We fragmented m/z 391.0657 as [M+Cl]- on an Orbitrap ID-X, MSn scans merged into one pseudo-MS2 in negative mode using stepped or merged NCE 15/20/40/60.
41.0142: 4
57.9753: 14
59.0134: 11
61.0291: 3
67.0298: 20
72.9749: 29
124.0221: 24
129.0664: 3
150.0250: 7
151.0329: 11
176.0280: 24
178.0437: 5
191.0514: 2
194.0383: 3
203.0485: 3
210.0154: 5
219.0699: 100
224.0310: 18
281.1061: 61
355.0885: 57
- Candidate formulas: C16H21ClN2O3S (+0.4 ppm), C19H14F2N2O3 (-2.7 ppm), C25H12N2O (+3.8 ppm), C14H20N4O3S2 (-3.9 ppm); 59 CHNOPSFCl formulas within 5 ppm
- Composition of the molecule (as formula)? C14H20N4O3S2
- Interpreted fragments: 355.0885 C14H19N4O3S2-, 72.9749 C2HOS-, 57.9753 CNS-
- Deduced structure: Cc1sc2nc(SCC(=O)NCCOCCO)nc(N)c2c1C
